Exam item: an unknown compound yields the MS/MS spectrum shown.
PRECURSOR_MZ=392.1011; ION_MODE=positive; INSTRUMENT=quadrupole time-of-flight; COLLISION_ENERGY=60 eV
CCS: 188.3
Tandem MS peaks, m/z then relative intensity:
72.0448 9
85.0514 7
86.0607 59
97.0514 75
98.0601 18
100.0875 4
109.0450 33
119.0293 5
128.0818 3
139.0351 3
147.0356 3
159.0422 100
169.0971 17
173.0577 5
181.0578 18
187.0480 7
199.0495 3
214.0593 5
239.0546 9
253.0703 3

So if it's [M+H]+, the molecule itself is 392.1011 - 1.0073 = 391.0938 Da.
Taking C14H16F3N5O3S from the 158 candidates at 10 ppm (+3.1 ppm error, RDBE 8).
Formulas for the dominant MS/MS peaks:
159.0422 C8H6F3+, loss of C6H11N5O3S
139.0351 C8H5F2+, loss of C6H12FN5O3S
119.0293 C8H4F+, loss of C6H13F2N5O3S
97.0514 C3H5N4+, loss of C11H12F3NO3S
86.0607 C4H8NO+, loss of C10H9F3N4O2S
85.0514 C2H5N4+, loss of C12H12F3NO3S
72.0448 C3H6NO+, loss of C11H11F3N4O2S
Output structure Cc1cc(C(F)(F)F)ccc1S(=O)(=O)Nc1ncn(CC(=O)N(C)C)n1, formula C14H16F3N5O3S.
